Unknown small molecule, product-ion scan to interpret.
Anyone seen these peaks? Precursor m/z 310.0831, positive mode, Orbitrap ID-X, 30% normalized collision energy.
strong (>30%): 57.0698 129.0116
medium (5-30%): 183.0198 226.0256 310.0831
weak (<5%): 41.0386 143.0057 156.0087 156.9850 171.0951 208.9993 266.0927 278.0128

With [M+H]+ as the ion type, we get M = 310.0831 - 1.0073 = 309.0758.
Of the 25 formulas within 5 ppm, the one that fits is C11H14F3N3O2S (-0.2 ppm, RDBE 5).
Identify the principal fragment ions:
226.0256 C6H7F3N3OS+, loss of C5H8O
183.0198 C5H6F3N2S+, loss of C6H9NO2
129.0116 C4H5N2OS+, loss of C7H10F3NO
57.0698 C4H9+, loss of C7H6F3N3O2S; butyl cation
We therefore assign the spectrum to CC(C)(C)C(=O)NC1(C(F)(F)F)N=C2SCCN2C1=O, a compound of formula C11H14F3N3O2S.
Isomers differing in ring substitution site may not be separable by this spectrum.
